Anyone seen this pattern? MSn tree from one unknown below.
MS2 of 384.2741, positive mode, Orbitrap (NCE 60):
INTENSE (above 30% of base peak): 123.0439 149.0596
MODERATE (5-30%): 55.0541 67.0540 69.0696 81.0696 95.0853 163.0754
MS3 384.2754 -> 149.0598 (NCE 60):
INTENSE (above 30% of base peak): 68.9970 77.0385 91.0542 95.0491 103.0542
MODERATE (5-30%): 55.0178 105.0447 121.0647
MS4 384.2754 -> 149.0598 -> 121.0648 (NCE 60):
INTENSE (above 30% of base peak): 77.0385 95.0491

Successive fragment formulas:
C21H38NO5+ -(C12H29NO3)-> C9H9O2+ -(CO)-> C8H9O+
Which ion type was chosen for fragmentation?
[M+NH4]+
So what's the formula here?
C21H34O5
Chemical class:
Fatty alcohols
Translate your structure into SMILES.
CC(=O)OC(CCCCCCCCCC(C)O)Cc1cc(O)cc(O)c1
